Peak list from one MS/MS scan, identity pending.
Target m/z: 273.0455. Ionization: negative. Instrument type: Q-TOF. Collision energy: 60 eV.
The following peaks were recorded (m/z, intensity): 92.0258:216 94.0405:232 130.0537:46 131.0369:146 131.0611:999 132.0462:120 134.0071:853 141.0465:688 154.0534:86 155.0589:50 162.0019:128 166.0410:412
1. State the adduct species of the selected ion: [M-H]-
2. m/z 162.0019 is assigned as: C8H4NOS-
3. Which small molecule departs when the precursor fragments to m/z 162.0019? C4H5N3O
4. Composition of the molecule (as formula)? C12H10N4O2S
5. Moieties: aniline nitrogen; nitrile; sulfonamide; benzene ring
6. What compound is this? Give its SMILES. Cc1cc(C#N)ccc1S(=O)(=O)Nc1cnccn1
